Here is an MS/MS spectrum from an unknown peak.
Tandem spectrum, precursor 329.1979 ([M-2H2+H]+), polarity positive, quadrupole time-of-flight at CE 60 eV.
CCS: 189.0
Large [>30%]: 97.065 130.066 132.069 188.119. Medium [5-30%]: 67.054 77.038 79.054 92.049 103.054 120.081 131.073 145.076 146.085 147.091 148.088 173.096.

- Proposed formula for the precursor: C18H25N4O2+
- Label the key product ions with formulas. 188.119 C11H14N3+; 132.069 C8H8N2+; 97.065 C6H9O+
- Going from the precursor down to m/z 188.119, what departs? C7H11NO2
- Empirical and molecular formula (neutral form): C18H28N4O2
- What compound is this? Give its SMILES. CCOC1CCN(C(=O)CN2CCN(c3ccccn3)CC2)CC1
